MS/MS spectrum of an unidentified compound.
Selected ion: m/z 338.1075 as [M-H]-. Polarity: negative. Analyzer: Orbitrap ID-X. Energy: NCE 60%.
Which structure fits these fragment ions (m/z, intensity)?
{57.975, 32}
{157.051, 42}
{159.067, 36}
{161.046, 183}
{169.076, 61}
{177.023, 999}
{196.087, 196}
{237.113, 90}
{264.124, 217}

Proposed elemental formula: C17H17N5OS
Which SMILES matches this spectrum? Cc1ccc(C)c(NC(=O)CSc2ncnc3nc(C)ncc23)c1
